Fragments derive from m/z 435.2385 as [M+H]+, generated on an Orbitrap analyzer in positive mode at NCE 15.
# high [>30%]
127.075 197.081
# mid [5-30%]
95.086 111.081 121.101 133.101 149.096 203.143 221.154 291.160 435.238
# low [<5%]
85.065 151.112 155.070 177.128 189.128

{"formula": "C24H34O7", "smiles": "C12(C)OC1C(C)(C=C(C)C=C(C)C(O)C(C)(O)c1oc(=O)c(C)c(OC)c1C)OC2C", "name": "Verrucosidinol"}
